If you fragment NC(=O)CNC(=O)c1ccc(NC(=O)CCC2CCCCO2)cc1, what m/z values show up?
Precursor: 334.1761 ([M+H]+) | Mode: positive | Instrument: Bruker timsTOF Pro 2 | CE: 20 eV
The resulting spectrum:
317.1503	8
260.1280	100
177.0661	5
141.0914	73
123.0810	22
120.0445	18
97.0650	7
81.0691	6
Ion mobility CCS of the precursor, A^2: 192.0
